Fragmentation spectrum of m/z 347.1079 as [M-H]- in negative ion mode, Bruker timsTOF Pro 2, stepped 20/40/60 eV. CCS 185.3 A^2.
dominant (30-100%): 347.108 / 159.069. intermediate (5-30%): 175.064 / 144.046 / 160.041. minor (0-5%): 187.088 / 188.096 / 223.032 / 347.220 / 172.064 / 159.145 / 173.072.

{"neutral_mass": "348.1144", "precursor_ion": "C17H19N2O4S-", "formula": "C17H20N2O4S", "rdbe": "9", "groups": "lactam; sulfonamide; benzene ring; furan", "smiles": "Cc1occc1CN(C)S(=O)(=O)c1ccc2c(c1)C(C)(C)C(=O)N2", "name": "N,3,3-trimethyl-N-[(2-methylfuran-3-yl)methyl]-2-oxo-2,3-dihydro-1H-indole-5-sulfonamide"}
